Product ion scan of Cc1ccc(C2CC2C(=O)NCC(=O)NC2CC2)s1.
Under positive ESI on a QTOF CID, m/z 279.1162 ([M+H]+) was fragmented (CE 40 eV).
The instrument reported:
INTENSE (>30%): 96.0452 [C5H6NO+]	111.0267 [C6H7S+]	137.0426 [C8H9S+] | MODERATE (5-30%): 103.0545 | FAINT (<5%): 68.0501 [C4H6N+]	97.0099 [C5H5S+]	165.0350
CCS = 159.4
